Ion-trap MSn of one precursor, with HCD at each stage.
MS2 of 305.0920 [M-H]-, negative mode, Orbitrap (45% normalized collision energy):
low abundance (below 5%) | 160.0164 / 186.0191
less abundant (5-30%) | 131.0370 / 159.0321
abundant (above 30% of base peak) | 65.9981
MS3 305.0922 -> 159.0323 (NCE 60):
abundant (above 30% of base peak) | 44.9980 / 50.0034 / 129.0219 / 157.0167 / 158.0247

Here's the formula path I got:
C18H13N2O3- -(C9H8NO)-> C9H5NO2-
Q: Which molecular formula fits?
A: C18H14N2O3
Q: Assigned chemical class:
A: Cinnamic acids and derivatives / Hydroxycinnamic acids and derivatives
Q: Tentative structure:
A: N#CC(=Cc1ccc(O)c(O)c1)C(=O)N1CCc2ccccc21
Q: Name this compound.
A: Tyrphostin AG 528
